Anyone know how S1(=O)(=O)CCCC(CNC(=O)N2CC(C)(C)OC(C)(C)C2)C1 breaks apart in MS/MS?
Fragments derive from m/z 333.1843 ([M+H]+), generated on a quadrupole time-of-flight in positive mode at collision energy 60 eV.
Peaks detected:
small: 84.0824 [C5H10N+] 107.0862 [C8H11+]
medium: 70.0663 [C4H8N+] 77.0393 83.0507 [C5H7O+] 83.0864 [C6H11+] 94.0661 [C6H8N+] 95.0737 [C6H9N+] 108.0817 [C7H10N+] 109.0897 [C7H11N+] 109.1021 [C8H13+] 110.0972 [C7H12N+] 124.1133 [C8H14N+] 147.0480 [C6H11O2S+]
large: 79.0554 [C6H7+] 81.0707 [C6H9+] 82.0665 [C5H8N+] 96.0816 [C6H10N+] 111.1052 [C7H13N+] 126.1287 [C8H16N+]
